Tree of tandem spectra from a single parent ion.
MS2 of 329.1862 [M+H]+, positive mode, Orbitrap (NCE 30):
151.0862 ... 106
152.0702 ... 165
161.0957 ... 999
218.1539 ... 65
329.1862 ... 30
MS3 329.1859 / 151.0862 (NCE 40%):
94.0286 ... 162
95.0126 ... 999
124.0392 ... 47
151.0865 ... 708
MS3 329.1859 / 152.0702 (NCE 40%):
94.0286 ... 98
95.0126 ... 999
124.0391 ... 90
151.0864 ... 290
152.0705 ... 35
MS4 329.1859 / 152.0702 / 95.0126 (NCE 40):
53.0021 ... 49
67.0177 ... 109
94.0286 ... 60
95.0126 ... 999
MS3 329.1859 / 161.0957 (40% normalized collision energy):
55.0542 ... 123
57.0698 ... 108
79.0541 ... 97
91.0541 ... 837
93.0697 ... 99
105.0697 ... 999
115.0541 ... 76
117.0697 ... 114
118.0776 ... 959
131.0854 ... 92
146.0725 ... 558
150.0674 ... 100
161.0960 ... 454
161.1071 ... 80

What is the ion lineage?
C19H25N2O3+, minus C11H14O2 gives C8H11N2O+
C19H25N2O3+, minus C11H15NO gives C8H10NO2+, minus C3H7N gives C5H3O2+
C19H25N2O3+, minus C8H12N2O2 gives C11H13O+
FORMULA: C19H24N2O3
SMILES: CC(C)(C)c1ccc(C(=O)NCCCNC(=O)c2ccco2)cc1
